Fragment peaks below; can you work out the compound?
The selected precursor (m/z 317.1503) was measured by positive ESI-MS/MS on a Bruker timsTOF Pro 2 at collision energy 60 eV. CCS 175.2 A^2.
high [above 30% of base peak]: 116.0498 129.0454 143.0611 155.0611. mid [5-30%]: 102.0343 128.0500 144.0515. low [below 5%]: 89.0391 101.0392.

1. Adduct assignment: [M+H]+
2. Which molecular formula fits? C17H20N2O4
3. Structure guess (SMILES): CCOC(=O)c1cc(NC(=O)COC(C)C)c2ccccc2n1
